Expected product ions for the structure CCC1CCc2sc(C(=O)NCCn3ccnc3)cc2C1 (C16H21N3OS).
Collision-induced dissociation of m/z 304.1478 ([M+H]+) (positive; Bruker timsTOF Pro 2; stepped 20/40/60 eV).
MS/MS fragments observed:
- S > 30 %: 193.069 [C11H13OS+] / 236.111 [C13H18NOS+]
- M 5–30 %: 137.006 [C7H5OS+] / 238.109 / 304.148 [C16H22N3OS+]
- W ≤ 5 %: 79.054 / 91.055 / 109.011 [C6H5S+] / 117.070 / 123.027 [C7H7S+] / 130.123 / 131.086 / 136.033 [C8H8S+] / 195.066
Collision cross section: 180.2
